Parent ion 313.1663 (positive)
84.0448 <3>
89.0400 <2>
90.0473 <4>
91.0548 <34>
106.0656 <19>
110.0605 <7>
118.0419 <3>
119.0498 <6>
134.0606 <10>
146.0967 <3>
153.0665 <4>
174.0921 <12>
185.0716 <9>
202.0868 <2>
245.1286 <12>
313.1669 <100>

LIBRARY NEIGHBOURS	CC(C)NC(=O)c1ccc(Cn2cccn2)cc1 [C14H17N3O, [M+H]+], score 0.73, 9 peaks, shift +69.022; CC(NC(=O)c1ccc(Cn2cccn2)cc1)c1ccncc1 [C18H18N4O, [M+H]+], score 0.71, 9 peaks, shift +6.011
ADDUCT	[M+H]+
CANDIDATE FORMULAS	C17H20N4O2 (+1.3 ppm), C13H28O6S (-5.2 ppm), C11H25ClN4O4 (+8.3 ppm); 32 CHNOPSFCl formulas within 10 ppm
FORMULA	C17H20N4O2
PRECURSOR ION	C17H21N4O2+
FRAGMENTS	245.1286 C14H17N2O2+; 174.0921 C11H12NO+; 134.0606 C8H8NO+; 106.0656 C7H8N+; 91.0548 C7H7+
DIAGNOSTIC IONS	91.0548 = benzyl/tropylium
SMILES	CC1NC(=O)CCC1NC(=O)c1ccc(Cn2ccnc2)cc1
INSTRUMENT	Bruker timsTOF Pro 2
COLLISION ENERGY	stepped 20/40/60 eV
CCS	202.8
